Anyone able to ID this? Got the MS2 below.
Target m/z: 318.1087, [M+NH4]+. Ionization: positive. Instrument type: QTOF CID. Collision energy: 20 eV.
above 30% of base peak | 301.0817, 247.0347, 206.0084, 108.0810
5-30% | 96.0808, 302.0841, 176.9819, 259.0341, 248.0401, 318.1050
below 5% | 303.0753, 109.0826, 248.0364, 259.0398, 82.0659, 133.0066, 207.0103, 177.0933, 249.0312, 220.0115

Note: [M+NH4]+ assumed; M = 318.1087 - 18.0338 = 300.0749 Da.
formula_candidates=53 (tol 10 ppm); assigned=C13H14F2N2O2S; error=+1.6 ppm; rdbe=7
How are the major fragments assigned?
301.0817 C13H15F2N2O2S+, loss of ammonia from the adduct (H3N)
247.0347 C9H9F2N2O2S+, loss of C4H9N
206.0084 C7H6F2NO2S+, loss of C6H12N2
108.0810 C7H10N+, loss of C6H8F2N2O2S
96.0808 C6H10N+, loss of C7H8F2N2O2S
Which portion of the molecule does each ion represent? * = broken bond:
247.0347 *N(CCC#N)S(=O)(=O)c1cccc(F)c1F
96.0808 *CCN(*)CC1CC1
Compound: c1(F)c(F)cccc1S(=O)(=O)N(CCC#N)CC1CC1; Formula: C13H14F2N2O2S
